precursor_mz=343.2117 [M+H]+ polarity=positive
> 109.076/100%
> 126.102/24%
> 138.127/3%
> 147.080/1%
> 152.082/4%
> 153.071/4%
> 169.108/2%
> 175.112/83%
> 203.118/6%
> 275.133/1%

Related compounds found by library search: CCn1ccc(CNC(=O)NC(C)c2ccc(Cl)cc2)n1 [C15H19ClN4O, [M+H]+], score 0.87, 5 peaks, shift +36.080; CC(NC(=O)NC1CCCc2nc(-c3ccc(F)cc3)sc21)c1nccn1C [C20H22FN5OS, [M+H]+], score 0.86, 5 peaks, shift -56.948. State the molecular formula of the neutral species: C19H26N4O2. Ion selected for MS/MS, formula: C19H27N4O2+. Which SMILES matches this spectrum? C(Cc1cnn(C)c1)NC(=O)NC1CCCc2c(cccc2OC)C1. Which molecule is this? 1-{1-methoxy-6,7,8,9-tetrahydro-5H-benzo[7]annulen-6-yl}-3-[2-(1-methyl-1H-pyrazol-4-yl)ethyl]urea. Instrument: Orbitrap ID-X. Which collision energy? NCE 30%.
